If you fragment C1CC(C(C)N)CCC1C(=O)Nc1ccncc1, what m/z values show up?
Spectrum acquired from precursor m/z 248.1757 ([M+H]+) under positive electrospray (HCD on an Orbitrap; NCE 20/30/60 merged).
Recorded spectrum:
95.0602(100), 248.1762(68), 231.1498(22), 67.0540(21), 96.0442(10), 109.1010(8), 44.0494(6), 126.1276(3), 81.0696(2)
